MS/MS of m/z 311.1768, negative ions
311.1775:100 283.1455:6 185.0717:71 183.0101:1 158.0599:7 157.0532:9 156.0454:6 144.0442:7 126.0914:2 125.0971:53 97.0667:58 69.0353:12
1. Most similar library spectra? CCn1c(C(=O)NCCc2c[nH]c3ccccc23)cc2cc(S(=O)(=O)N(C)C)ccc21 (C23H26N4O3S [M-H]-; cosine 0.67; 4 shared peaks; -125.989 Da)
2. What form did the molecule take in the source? [M-H]-
3. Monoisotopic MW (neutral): 312.1838
4. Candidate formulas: C19H24N2O2 (+1.0 ppm), C12H24N8S (-1.2 ppm), C16H25FN2O3 (-2.7 ppm), C16H28ClF3 (+2.9 ppm), C14H25ClN6 (+3.7 ppm); 26 CHNOPSFCl formulas within 10 ppm
5. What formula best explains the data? C19H24N2O2
6. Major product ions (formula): 185.0717 C11H9N2O-, 157.0532 C10H7NO-, 125.0971 C8H13O-, 97.0667 C6H9O-, 69.0353 C4H5O-
7. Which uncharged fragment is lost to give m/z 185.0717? C8H14O
8. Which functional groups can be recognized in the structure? alcohol; secondary amine; benzene ring; pyridine
9. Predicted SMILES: O=c1[nH]cc(CNCC2(C3(O)CCC3)CCC2)c2ccccc12
10. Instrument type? Bruker timsTOF Pro 2
11. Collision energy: stepped 20/40/60 eV
12. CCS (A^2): 183.4
